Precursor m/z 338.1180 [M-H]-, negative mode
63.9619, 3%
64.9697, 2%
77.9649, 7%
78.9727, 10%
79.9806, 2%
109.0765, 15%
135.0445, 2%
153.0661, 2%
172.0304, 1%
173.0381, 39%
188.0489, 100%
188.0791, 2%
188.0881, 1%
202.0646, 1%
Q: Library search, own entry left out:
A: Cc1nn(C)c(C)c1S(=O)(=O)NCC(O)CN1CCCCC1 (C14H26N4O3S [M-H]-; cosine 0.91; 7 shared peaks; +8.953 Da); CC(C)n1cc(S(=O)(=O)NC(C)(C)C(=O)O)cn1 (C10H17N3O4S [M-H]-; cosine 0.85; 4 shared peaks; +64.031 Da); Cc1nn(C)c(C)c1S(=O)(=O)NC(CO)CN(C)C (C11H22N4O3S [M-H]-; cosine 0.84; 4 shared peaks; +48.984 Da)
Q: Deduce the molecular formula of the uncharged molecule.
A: C15H21N3O4S
Q: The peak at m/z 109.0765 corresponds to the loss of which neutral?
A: C9H11NO4S
Q: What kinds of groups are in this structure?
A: alcohol; sulfonamide; furan; pyrazole
Q: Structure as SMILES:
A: Cc1nn(C)c(C)c1S(=O)(=O)NCC1(O)CCCc2occc21
Q: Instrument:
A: Orbitrap ID-X
Q: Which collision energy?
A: NCE 60
